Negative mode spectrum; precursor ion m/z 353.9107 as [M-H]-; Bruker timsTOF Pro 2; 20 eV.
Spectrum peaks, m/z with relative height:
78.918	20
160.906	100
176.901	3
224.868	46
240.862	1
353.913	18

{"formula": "C9H10BrNO5S2", "smiles": "O=C(O)C1COCCN1S(=O)(=O)c1sccc1Br"}
